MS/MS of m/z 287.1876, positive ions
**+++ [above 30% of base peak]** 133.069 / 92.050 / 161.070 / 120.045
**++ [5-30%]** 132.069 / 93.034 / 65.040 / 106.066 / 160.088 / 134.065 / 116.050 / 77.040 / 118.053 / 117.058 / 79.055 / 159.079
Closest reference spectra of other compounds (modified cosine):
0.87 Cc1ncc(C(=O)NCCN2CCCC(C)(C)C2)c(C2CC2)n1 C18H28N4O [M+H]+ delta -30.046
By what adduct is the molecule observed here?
[M+H]+
MolecularFormula:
C16H22N4O
Total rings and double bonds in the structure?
8
2D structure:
C1CC1c1nc(C)ncc1C(=O)NCCN1CC=CCC1
Instrument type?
Bruker timsTOF Pro 2
Energy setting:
60 eV
CCS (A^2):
173.6
